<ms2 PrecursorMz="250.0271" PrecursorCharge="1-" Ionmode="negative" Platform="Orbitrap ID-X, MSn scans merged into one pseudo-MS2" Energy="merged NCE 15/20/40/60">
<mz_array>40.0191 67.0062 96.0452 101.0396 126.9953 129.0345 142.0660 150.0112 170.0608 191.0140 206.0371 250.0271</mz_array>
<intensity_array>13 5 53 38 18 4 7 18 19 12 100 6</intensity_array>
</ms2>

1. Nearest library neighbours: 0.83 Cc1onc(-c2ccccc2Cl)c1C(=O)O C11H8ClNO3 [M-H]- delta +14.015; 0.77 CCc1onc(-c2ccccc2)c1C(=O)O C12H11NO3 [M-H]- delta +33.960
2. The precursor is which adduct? [M-H]-
3. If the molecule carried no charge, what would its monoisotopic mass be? 251.0349
4. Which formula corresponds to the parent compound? C12H10ClNO3
5. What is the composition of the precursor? C12H9ClNO3-
6. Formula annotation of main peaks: 206.0371 C11H9ClNO-; 191.0140 C10H6ClNO-; 170.0608 C11H8NO-; 150.0112 C8H5ClN-; 142.0660 C10H8N-; 96.0452 C5H6NO-; 67.0062 C3HNO-
7. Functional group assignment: carboxylic acid; benzene ring; aryl chloride
8. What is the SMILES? c1cccc(Cl)c1-c1noc(CC)c1C(=O)O
